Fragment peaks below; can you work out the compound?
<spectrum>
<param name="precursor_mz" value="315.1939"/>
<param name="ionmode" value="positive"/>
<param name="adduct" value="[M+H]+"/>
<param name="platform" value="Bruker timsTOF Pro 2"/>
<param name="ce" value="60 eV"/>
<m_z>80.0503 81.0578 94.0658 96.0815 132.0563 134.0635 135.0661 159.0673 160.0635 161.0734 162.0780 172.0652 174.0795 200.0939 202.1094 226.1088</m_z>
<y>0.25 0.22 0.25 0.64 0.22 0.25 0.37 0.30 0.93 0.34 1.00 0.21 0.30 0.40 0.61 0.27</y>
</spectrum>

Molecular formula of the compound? C16H22N6O. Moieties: tertiary amine, aniline nitrogen, piperidine, morpholine, imidazole, pyrimidine. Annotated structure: C1CN(C)CC2C1OCCN2c1ncnc2c1ncn2C1CC1.
